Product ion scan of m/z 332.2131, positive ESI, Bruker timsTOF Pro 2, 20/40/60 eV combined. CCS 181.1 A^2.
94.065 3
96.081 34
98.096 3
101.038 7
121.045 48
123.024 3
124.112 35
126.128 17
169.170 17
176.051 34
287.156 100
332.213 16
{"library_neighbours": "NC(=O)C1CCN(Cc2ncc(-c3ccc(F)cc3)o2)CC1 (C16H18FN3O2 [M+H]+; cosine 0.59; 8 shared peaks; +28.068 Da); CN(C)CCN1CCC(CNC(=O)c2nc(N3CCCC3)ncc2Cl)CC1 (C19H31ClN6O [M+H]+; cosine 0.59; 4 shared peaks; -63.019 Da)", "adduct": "[M+H]+", "candidate_formulas": "C19H26FN3O (-0.5 ppm), C9H24F3N9O (+0.7 ppm), C9H27F2N9S (-6.0 ppm), C11H27F2N5O4 (+8.2 ppm), C16H30ClN3O2 (+9.6 ppm); 17 CHNOPSFCl formulas within 10 ppm", "formula": "C19H26FN3O", "precursor_ion": "C19H27FN3O+", "smiles": "CN(C)CCC1CCN(Cc2ncc(-c3cccc(F)c3)o2)CC1"}
